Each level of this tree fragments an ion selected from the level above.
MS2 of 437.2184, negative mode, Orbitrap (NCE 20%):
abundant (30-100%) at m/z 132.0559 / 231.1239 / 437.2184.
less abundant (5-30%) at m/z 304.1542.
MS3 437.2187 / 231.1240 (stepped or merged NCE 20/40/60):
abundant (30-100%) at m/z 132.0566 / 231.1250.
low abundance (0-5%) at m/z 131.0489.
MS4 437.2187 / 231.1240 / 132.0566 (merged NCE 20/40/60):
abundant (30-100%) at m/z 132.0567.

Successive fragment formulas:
C24H29N4O4-, minus C12H14O3 gives C12H15N4O-, minus C5H9NO gives C7H6N3-
Q: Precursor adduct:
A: [M-H]-
Q: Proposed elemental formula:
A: C24H30N4O4
Q: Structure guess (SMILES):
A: CCCC(NC(=O)Cc1ccc(OCC)c(OCC)c1)C(=O)Nc1nc2ccccc2[nH]1
Q: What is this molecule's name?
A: N-(1H-1,3-BENZODIAZOL-2-YL)-2-[2-(3,4-DIETHOXYPHENYL)ACETAMIDO]PENTANAMIDE
